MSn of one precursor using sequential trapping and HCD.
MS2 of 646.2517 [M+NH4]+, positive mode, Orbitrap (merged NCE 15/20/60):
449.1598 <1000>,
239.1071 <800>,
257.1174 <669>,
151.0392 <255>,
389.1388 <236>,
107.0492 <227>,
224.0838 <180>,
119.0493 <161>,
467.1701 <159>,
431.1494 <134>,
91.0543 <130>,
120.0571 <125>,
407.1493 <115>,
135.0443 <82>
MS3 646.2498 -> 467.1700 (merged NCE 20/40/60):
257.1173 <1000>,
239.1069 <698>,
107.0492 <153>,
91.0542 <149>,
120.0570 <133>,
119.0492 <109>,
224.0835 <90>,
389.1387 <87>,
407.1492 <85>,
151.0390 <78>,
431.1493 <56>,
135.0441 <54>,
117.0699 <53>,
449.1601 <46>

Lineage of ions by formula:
C32H40NO13+ -(C6H13NO5)-> C26H27O8+
Based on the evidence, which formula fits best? C32H36O13
Which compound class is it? Phenylpropanoids and polyketides / Macrolides and analogues
Where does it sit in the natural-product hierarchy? Terpenoids > Monoterpenoids
Enter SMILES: C1(OC2OC(CO)C(O)C(O)C2O)OC=C2C(=O)OCCc3ccc(O)c(c3)Oc3ccc(cc3)CCOC(=O)CC2C1=CC
